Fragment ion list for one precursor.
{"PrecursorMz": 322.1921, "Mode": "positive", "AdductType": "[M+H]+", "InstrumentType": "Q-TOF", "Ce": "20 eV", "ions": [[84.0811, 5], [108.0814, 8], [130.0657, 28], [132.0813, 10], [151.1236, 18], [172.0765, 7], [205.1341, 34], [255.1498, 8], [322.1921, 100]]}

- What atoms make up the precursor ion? C20H24N3O+
- The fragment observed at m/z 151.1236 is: C9H15N2+
- Marker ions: 84.0811 = tetrahydropyridinium (piperidine type)
- Assigned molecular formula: C20H23N3O
- Detected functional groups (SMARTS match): amide; benzene ring; indole; piperidine
- Give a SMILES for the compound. O=C(CCn1ccc2ccccc21)N1CCC(n2cccc2)CC1
- Compound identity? 3-(1H-indol-1-yl)-1-[4-(1H-pyrrol-1-yl)piperidin-1-yl]propan-1-one
